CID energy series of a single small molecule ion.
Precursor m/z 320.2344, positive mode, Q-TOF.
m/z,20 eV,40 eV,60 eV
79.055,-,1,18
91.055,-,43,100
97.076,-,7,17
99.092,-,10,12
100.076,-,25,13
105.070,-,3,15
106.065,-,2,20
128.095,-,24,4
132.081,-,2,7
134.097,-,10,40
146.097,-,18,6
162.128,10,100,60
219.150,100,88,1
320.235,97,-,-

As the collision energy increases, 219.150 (C13H19N2O+) gives way to 91.055 (C7H7+) as the dominant ion.
{"adduct": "[M+H]+", "fragments": "219.150 C13H19N2O+, 162.128 C11H16N+, 146.097 C10H12N+, 134.097 C9H12N+, 128.095 C6H12N2O+, 106.065 C7H8N+, 100.076 C5H10NO+, 99.092 C5H11N2+", "formula": "C18H29N3O2", "smiles": "CCN(CC)C(=O)C(c1ccccc1)N1CCN(CCO)CC1"}
